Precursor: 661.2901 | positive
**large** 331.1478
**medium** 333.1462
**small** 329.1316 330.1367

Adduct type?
[2M+H]+
If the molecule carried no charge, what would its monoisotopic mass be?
330.1402
Formula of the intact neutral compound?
C18H22N2O2S
Key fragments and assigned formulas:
331.1478 C18H23N2O2S+
Total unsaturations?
9
Which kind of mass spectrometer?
Bruker timsTOF Pro 2
CE:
20 eV
Collision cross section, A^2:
248.4
